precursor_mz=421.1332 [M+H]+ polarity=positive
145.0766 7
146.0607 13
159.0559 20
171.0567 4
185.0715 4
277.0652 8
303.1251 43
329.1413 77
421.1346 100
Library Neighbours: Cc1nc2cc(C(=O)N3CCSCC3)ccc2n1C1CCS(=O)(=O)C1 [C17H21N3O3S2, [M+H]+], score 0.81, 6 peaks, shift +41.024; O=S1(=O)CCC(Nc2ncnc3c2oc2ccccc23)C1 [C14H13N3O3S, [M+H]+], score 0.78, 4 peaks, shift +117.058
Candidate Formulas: C22H20N4O3S (+0.7 ppm), C13H23F3N4O6S (-7.4 ppm), C18H23ClF6O2 (-7.5 ppm); 216 CHNOPSFCl formulas within 10 ppm
Formula: C22H20N4O3S
Smiles: Cc1nc2cc(C(=O)Nc3ccc4ncccc4c3)ccc2n1C1CCS(=O)(=O)C1
Instrument: Bruker timsTOF Pro 2
Collision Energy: 40 eV
Ccs: 213.4
